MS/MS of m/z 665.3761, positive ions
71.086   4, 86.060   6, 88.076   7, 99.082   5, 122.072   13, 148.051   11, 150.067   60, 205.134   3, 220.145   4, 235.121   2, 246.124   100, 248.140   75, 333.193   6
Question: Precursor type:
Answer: [2M+H]+
Question: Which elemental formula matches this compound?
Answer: C17H24N4O3
Question: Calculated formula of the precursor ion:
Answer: C34H49N8O6+
Question: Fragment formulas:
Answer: 248.140 C13H18N3O2+; 246.124 C13H16N3O2+; 150.067 C7H8N3O+; 148.051 C7H6N3O+; 88.076 C4H10NO+
Question: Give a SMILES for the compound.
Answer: CCC(C)Cc1nc(-c2cc(CN3CCOCC3)c[nH]c2=O)no1
Question: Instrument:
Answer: Bruker timsTOF Pro 2
Question: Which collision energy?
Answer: 60 eV
Question: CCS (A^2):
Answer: 256.5
